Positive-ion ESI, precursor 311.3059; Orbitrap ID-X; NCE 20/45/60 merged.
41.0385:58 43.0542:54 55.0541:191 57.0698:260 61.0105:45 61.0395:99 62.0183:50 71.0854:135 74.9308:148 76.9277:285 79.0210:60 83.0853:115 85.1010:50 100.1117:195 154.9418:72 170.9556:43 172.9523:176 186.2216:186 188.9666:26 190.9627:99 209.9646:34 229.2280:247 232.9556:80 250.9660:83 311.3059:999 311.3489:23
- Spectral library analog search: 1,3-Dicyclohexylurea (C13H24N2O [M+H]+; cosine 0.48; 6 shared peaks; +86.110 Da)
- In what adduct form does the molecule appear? [M+H]+
- Composition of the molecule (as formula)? C19H38N2O
- Assign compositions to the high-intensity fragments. 229.2280 C13H29N2O+; 100.1117 C6H14N+; 57.0698 C4H9+
- SMILES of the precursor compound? CCCCCCCCCCCCNC(=O)NC1CCCCC1
- Can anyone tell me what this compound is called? 1-cyclohexyl-3-dodecylurea
